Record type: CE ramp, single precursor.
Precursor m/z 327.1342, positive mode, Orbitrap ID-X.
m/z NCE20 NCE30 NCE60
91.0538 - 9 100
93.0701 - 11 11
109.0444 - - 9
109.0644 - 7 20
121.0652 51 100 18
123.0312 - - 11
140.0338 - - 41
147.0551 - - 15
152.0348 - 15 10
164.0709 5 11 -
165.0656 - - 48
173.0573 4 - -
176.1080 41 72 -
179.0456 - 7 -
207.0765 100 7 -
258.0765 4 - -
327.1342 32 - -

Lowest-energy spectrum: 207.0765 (C10H11N2O3+) on top. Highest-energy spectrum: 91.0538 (C7H7+) on top.
1. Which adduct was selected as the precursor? [M+H]+
2. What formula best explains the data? C18H18N2O4
3. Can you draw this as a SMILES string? COc1ccccc1CN(C(=O)c1cncc(C(=O)O)c1)C1CC1
